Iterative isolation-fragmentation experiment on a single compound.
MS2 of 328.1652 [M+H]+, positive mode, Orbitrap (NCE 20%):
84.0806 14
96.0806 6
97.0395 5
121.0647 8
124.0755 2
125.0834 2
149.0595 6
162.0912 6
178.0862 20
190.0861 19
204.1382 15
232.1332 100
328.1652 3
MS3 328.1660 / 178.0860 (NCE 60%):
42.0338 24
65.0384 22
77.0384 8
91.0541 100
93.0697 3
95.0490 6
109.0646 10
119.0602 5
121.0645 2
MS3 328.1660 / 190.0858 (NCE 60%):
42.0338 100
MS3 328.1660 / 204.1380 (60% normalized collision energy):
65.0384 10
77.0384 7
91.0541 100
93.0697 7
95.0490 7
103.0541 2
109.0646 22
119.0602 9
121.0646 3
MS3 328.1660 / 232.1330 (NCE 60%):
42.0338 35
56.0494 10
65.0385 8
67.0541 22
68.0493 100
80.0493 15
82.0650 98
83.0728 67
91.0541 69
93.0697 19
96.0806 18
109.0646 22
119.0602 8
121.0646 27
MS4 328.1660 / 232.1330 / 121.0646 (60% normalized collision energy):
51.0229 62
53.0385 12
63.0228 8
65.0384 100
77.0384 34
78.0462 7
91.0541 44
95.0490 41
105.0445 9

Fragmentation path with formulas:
C18H22N3O3+, minus C8H10N2O gives C10H12NO2+
C18H22N3O3+, minus C7H10N2O gives C11H12NO2+
C18H22N3O3+, minus C5H4N2O2 gives C13H18NO+
C18H22N3O3+, minus C4H4N2O gives C14H18NO2+, minus C6H9NO gives C8H9O+
Question: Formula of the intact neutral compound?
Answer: C18H21N3O3
Question: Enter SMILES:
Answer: Cc1cccc(OCC(=O)N2CCC(Oc3cnccn3)CC2)c1
